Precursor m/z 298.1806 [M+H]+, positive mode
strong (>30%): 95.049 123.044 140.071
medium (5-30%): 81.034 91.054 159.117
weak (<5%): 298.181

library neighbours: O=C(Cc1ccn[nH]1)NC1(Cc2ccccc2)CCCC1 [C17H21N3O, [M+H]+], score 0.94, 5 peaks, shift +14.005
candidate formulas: C19H23NO2 (+1.5 ppm), C16H24FNO3 (-2.3 ppm), C11H27N3O4S (+3.7 ppm), C14H24ClN5 (+4.4 ppm); 20 CHNOPSFCl formulas within 10 ppm
formula: C19H23NO2
smiles: c1ccccc1CC1(NC(=O)CCc2ccoc2)CCCC1
instrument: Bruker timsTOF Pro 2
collision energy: 20 eV
ccs: 166.2
